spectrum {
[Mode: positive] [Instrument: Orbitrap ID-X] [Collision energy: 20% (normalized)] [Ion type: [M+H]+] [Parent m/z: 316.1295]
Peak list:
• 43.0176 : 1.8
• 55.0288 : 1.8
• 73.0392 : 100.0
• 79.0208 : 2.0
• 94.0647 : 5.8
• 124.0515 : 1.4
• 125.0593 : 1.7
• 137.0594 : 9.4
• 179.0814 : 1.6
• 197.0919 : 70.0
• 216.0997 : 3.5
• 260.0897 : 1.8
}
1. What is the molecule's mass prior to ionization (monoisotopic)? 315.1219
2. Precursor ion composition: C16H18N3O4+
3. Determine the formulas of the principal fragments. 197.0919 C9H13N2O3+; 137.0594 C8H9O2+; 94.0647 C6H8N+; 73.0392 C2H5N2O+
4. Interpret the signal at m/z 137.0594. C8H9O2+
5. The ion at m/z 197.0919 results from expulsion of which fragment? C7H5NO
6. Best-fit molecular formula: C16H17N3O4
7. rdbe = 10
8. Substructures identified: amide, methoxy, urea, benzene ring
9. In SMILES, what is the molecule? COc1ccccc1OCC(=O)NNC(=O)Nc1ccccc1
